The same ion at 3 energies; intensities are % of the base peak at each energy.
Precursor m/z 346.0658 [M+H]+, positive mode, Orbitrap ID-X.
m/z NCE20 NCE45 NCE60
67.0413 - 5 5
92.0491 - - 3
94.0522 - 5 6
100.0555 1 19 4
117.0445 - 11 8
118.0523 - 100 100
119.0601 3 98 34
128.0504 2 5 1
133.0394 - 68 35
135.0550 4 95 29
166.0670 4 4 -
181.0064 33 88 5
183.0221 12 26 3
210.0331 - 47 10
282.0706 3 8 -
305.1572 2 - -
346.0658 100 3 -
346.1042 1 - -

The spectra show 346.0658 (C13H14F2N3O4S+) as the strongest signal at low energy, with 118.0523 (C7H6N2+) taking its place at high energy.
- Key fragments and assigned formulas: 210.0331 C8H8N3O2S+, 183.0221 C7H7N2O2S+, 181.0064 C7H5N2O2S+, 119.0601 C7H7N2+, 118.0523 C7H6N2+, 117.0445 C7H5N2+, 100.0555 C5H7FN+
- Formula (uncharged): C13H13F2N3O4S
- Structure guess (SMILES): C1C(C(=O)O)C(F)(F)CCN1S(=O)(=O)c1c[nH]c2ncccc12
